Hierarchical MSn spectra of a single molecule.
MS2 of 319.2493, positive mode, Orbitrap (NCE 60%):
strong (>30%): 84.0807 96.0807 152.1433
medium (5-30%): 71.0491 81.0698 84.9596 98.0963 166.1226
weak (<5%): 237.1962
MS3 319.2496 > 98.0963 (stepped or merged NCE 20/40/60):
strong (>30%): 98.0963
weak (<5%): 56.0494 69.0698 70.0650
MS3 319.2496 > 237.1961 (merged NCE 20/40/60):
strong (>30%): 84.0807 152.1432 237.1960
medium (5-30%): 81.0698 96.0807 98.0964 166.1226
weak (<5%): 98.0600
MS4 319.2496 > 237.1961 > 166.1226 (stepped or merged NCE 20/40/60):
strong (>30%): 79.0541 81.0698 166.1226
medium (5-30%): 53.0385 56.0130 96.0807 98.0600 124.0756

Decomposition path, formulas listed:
C18H31N4O+ -(C12H19N3O)-> C6H12N+
C18H31N4O+ -(C4H6N2)-> C14H25N2O+ -(C4H9N)-> C10H16NO+
- Note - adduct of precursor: [M+H]+
- Formula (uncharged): C18H30N4O
- Proposed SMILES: Cc1nccn1CCCC(=O)N1CCC(CN2CCCC2)CC1
